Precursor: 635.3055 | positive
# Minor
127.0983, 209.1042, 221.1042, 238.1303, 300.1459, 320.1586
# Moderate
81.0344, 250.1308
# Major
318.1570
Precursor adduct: [2M+H]+. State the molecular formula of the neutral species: C15H19N5O3. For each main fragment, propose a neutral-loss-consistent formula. 318.1570 C15H20N5O3+, 250.1308 C11H16N5O2+, 81.0344 C5H5O+. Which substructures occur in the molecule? amide; lactam; furan. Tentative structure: CCn1cnnc1CNC(=O)C1CC(=O)N(Cc2ccco2)C1. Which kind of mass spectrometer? Bruker timsTOF Pro 2. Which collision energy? 40 eV. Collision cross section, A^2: 234.8.
